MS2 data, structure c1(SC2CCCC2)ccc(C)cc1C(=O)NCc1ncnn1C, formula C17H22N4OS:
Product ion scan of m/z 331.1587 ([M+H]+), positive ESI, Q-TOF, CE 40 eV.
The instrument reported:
strong (>30%): 151.0218 [C8H7OS+] 186.0505 [C12H10S+] 201.0739 [C13H13S+]
medium (5-30%): 163.0582 [C10H11S+] 168.0941 171.0269 [C11H7S+] 175.0583 [C11H11S+]
Ion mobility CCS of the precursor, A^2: 180.5
